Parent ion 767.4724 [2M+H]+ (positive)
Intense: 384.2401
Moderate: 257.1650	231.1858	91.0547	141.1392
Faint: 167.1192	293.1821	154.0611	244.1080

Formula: C21H29N5O2
Fragments: 384.2401 C21H30N5O2+, 257.1650 C16H21N2O+, 231.1858 C15H23N2+
Groups: methoxy; tertiary amine; urea; benzene ring; piperidine; pyrrolidine; pyrazole
Smiles: COc1nn(C)cc1NC(=O)N1CCC2(CCN(Cc3ccccc3)CC2)C1
Instrument: Bruker timsTOF Pro 2
Collision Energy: 60 eV
Ccs: 282.7
